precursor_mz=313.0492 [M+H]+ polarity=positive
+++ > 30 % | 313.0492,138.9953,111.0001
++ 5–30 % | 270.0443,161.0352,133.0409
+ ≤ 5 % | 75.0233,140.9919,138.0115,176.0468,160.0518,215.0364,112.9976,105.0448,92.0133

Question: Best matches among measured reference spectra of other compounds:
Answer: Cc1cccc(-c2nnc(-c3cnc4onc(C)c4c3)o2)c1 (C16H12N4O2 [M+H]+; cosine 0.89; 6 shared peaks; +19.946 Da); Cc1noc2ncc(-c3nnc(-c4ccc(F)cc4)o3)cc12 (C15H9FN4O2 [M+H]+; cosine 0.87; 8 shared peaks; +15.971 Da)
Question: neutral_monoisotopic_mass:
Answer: 312.0414
Question: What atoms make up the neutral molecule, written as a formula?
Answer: C15H9ClN4O2
Question: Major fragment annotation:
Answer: 111.0001 C6H4Cl+, 75.0233 C6H3+
Question: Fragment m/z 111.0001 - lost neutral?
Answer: C9H6N4O2
Question: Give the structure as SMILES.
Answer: Cc1noc2ncc(-c3nnc(-c4ccccc4Cl)o3)cc12
Question: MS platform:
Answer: Bruker timsTOF Pro 2
Question: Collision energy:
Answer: 20/40/60 eV combined
Question: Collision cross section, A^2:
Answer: 169.2
